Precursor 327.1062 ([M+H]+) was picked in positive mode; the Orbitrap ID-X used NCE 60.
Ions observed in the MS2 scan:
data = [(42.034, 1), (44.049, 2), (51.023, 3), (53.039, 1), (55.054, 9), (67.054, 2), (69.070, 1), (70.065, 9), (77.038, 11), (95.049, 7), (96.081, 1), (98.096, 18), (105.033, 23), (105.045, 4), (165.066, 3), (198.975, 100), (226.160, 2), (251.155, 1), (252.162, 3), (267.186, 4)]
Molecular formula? C15H23BrN2O. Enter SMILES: COc1ccc(CN(C)C2CCN(C)CC2)cc1Br.
